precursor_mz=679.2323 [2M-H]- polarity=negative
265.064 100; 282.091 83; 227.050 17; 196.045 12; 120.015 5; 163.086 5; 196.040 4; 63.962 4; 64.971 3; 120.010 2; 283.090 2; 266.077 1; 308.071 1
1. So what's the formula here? C14H20N4O4S
2. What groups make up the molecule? amide; sulfonamide; urea; benzene ring
3. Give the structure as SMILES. C=CCNS(=O)(=O)c1cccc(C(=O)NCCNC(=O)NC)c1
4. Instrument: Bruker timsTOF Pro 2
5. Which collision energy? 60 eV
6. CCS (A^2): 245.6
